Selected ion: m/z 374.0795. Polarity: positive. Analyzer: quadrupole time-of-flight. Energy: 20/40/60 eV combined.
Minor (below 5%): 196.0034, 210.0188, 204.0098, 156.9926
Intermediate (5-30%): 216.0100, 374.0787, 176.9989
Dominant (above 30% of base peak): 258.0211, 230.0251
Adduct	[M+H]+
Formula	C15H14F3N3O3S
Smiles	NC(=O)C1(O)CN(C(=O)CCc2nc3cc(C(F)(F)F)ccc3s2)C1
